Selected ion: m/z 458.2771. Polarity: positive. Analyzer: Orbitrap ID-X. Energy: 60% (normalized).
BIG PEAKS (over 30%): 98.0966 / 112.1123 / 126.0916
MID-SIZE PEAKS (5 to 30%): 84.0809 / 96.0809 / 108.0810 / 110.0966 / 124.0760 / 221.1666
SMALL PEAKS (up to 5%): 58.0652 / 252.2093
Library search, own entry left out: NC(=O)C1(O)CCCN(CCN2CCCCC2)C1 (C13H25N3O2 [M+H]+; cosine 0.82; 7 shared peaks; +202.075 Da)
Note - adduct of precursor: [M+H]+
Give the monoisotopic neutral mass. 457.2689
Give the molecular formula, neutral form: C24H35N5O4
Formula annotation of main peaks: 126.0916 C7H12NO+, 112.1123 C7H14N+, 98.0966 C6H12N+
Structurally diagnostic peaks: 84.0809 = tetrahydropyridinium (piperidine type)
Any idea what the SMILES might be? CCN1CCCC1CNC(=O)C1CCN(Cc2nc(-c3ccc(OC)c(OC)c3)no2)CC1
